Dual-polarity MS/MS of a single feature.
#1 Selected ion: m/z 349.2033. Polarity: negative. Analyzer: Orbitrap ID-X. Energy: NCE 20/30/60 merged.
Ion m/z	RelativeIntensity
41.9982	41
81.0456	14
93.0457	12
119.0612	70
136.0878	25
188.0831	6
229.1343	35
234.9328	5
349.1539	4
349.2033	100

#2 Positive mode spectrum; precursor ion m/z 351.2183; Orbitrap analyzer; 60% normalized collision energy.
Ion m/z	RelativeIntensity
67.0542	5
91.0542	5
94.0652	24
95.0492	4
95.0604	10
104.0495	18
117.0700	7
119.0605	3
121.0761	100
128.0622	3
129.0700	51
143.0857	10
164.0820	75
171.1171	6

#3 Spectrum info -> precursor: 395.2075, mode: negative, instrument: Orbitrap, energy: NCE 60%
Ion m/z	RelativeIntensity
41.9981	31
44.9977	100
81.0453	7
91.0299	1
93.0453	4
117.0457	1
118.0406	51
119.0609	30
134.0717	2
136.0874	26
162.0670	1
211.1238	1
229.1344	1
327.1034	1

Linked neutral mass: 350.2106 from 349.2033 as [M-H]-; 350.2110 from 351.2183 as [M+H]+; 350.2093 from 395.2075 as [M+HCOO]-
{"formula": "C21H26N4O", "fragments": "from the [M-H]- precursor, 229.1343 C14H17N2O-; 136.0878 C7H10N3-; 119.0612 C7H7N2-; 81.0456 C4H5N2-; 41.9982 CNO-", "smiles": "O=C(NC1CCc2nc[nH]c2C1)NC1C2CCC1Cc1ccccc1C2"}
